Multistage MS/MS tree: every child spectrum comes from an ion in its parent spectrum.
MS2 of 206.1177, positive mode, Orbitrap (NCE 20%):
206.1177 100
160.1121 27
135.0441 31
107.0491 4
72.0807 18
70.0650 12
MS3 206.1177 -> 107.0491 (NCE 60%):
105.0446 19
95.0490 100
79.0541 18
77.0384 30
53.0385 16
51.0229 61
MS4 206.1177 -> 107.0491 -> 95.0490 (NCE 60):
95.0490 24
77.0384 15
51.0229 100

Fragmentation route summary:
C12H16NO2+ -(C5H9NO)-> C7H7O+ -(C)-> C6H7O+
{"adduct": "[M+H]+", "formula": "C12H15NO2", "smiles": "O=C(O)C(c1ccccc1)N1CCCC1"}
